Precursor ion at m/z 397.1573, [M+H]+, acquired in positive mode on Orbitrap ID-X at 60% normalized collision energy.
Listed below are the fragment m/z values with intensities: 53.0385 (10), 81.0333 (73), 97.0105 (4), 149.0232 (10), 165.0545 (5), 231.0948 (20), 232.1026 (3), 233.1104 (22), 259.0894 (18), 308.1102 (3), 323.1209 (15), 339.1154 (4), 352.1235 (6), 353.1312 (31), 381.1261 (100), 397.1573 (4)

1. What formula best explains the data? C22H24N2O3S
2. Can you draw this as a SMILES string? CCC1CCc2nc3sc(C(=O)c4cc(OC)ccc4OC)c(N)c3cc2C1
